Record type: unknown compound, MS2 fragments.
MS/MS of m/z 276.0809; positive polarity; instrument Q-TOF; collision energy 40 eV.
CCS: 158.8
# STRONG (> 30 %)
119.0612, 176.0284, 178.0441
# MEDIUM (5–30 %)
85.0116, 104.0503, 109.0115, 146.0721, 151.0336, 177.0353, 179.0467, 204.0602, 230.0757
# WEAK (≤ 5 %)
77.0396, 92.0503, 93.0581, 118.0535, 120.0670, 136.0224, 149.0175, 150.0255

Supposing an [M+H]+ ion, M works out to 276.0809 - 1.0073 = 275.0736 Da.
Candidates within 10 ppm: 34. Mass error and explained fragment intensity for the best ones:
C13H13N3O2S +2.8 ppm, 92%
C10H11F2N3O4 +6.8 ppm, 84%
C6H13F3N5O2P -8.3 ppm, 88%
Selected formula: C13H13N3O2S (error +2.8 ppm, RDBE 9).
Working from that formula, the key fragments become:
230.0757 C12H12N3S+, loss of formic acid (or H2O + CO) (CH2O2)
204.0602 C10H10N3S+, loss of C3H4O2
178.0441 C8H8N3S+, loss of C5H6O2
176.0284 C8H6N3S+, loss of C5H8O2
146.0721 C8H8N3+, loss of C5H6O2S
85.0116 C4H5S+, loss of C9H9N3O2
77.0396 C6H5+, loss of C7H9N3O2S; phenyl
Suggested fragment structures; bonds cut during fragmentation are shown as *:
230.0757 *C(C)CC(*)Sc1ncn(-c2ccccc2)n1
204.0602 *CC(*)Sc1ncn(-c2ccccc2)n1
178.0441 *Sc1ncn(-c2ccccc2)n1
176.0284 *Sc1ncn(-c2ccccc2)n1
Annotation: c1cccc(-n2cnc(SC3CC(C)OC3=O)n2)c1, C13H13N3O2S
